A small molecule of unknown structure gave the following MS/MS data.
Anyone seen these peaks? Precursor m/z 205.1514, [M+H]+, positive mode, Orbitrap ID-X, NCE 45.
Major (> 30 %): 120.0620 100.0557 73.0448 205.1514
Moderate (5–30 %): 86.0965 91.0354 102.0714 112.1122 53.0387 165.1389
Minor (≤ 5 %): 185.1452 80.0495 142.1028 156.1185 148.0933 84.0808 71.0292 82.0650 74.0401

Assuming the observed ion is [M+H]+, M is 205.1514 - 1.0073 = 204.1441 Da.
No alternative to C10H18F2N2 lies within 5 ppm; its error is +1.6 ppm and RDBE is 2.
Subformula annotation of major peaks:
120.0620 C5H8F2N+, loss of piperidine (C5H11N)
100.0557 C5H7FN+, loss of C5H12FN
91.0354 C4H5F2+, loss of C6H14N2
86.0965 C5H12N+, loss of C5H7F2N
73.0448 C4H6F+, loss of C6H13FN2
Conclusion: 3',3'-Difluoro-1,4'-bipiperidine, C10H18F2N2, FC1(F)CNCCC1N1CCCCC1.
Without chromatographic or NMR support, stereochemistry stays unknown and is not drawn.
